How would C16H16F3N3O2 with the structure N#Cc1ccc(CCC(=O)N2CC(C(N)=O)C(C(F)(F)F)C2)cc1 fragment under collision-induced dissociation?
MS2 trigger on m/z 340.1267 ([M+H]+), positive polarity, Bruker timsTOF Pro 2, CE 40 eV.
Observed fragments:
103.0545 18
116.0499 4
130.0655 77
137.0211 6
138.0530 32
154.0478 16
166.0478 100
183.0743 25
